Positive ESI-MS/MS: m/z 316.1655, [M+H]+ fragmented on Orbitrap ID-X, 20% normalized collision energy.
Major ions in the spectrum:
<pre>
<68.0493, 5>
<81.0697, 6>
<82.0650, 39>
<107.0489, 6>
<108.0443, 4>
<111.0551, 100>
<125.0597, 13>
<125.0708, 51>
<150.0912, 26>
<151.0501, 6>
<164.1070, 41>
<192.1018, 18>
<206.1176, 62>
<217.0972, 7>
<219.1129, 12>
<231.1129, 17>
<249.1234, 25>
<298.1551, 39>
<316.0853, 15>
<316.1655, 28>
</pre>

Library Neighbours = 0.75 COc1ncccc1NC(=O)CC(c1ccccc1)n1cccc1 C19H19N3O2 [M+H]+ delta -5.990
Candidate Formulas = C17H21N3O3 (-0.2 ppm), C9H25N5O5S (+1.9 ppm), C11H22N7O2P (+3.1 ppm), C14H22FN3O4 (-3.8 ppm); 16 CHNOPSFCl formulas within 5 ppm
Formula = C17H21N3O3
Fragments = 298.1551 C17H20N3O2+, 164.1070 C10H14NO+, 125.0708 C6H9N2O+, 111.0551 C5H7N2O+, 82.0650 C5H8N+
Smiles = COc1ncccc1NC(=O)CC1(n2cccc2)CCOCC1
Name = EiM08-38832
